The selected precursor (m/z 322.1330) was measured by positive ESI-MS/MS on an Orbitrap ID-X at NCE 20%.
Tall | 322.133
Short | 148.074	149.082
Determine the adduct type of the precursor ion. [M+H]+
What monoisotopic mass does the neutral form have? 321.1259
Possible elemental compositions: C14H19N5O2S (-0.7 ppm), C9H20ClN9S (+2.0 ppm), C9H22F3N5S2 (-3.6 ppm); 22 CHNOPSFCl formulas within 5 ppm
Composition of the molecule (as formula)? C14H19N5O2S
Can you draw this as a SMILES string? Cn1ccc2c(N3CCN(S(=O)(=O)C4CC4)CC3)ncnc21
